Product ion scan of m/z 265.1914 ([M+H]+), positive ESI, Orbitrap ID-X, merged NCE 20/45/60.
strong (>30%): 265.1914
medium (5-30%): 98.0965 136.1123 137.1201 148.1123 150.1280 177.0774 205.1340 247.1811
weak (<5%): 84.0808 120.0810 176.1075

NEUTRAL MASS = 264.1838
CANDIDATE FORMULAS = C8H24N8S (-1.3 ppm), C15H24N2O2 (+1.3 ppm), C12H25FN2O3 (-3.0 ppm), C10H25ClN6 (+4.5 ppm); 5 CHNOPSFCl formulas within 5 ppm
FORMULA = C15H24N2O2
PRECURSOR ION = C15H25N2O2+
CLASS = Matrine alkaloids
GROUPS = lactam; piperidine
NAME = Oxymatrine
SMILES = O=C1CCCC2C3CCC[N+]4([O-])CCCC(CN12)C34
MAIN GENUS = Sophora
